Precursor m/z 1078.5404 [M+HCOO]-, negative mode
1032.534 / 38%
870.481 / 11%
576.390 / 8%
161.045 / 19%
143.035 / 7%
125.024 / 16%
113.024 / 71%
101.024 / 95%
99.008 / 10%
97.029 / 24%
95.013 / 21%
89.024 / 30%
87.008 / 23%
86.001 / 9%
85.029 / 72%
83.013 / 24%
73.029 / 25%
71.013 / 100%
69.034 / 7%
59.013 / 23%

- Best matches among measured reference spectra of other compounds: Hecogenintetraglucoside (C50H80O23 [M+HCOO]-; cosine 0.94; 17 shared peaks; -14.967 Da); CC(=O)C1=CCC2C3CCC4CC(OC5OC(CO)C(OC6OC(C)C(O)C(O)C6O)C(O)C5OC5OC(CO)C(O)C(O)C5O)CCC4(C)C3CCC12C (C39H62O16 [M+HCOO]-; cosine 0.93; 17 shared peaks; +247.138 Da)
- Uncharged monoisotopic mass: 1033.5458
- State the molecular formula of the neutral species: C50H83NO21
- What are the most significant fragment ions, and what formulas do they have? 1032.534 C50H82NO21-, 113.024 C5H5O3-, 101.024 C4H5O3-, 97.029 C5H5O2-, 89.024 C3H5O3-, 85.029 C4H5O2-, 73.029 C3H5O2-, 71.013 C3H3O2-
- What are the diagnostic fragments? 113.024 = hexuronic-acid or hexose ring fragment; 59.013 = acetate or sugar cross-ring ion
- Chemotaxonomic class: Steroids and steroid derivatives / Steroidal glycosides
- Substructures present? alcohol; secondary amine; glycoside; piperidine; steroid-type tetracycle
- Compound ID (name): Tomatine
- Annotated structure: CC1CCC2(NC1)OC1CC3C4CCC5CC(OC6OC(CO)C(OC7OC(CO)C(O)C(OC8OCC(O)C(O)C8O)C7OC7OC(CO)C(O)C(O)C7O)C(O)C6O)CCC5(C)C4CCC3(C)C1C2C
- Source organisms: Solanum lycopersicum, Solanum dulcamara, Solanum polyadenium, Solanum demissum and others
- MS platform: Orbitrap ID-X
- Which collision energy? NCE 15/20/60 merged
